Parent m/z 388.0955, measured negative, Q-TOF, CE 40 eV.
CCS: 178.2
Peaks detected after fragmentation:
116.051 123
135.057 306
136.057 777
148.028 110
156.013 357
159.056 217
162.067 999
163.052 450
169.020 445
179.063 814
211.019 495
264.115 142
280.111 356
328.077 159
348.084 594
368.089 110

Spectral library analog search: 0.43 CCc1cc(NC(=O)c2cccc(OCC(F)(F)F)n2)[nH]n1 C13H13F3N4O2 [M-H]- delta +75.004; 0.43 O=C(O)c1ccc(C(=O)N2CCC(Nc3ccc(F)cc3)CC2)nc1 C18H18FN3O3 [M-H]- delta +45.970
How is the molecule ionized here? [M-H]-
Possible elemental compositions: C17H22F2NO3PS (+0.4 ppm), C16H18F3N3O3S (+1.7 ppm), C13H19N5O7S (+5.8 ppm), C17H17FN5O3P (-6.5 ppm); 151 CHNOPSFCl formulas within 10 ppm
Q: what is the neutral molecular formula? C16H18F3N3O3S
Which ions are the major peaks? 348.084 C16H15FN3O3S-; 156.013 C6H6NO2S-; 136.057 C8H7FN-
Which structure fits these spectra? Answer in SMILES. Cc1cc(C(=O)NCc2ccc(S(N)(=O)=O)cc2)c(C)n1CC(F)(F)F
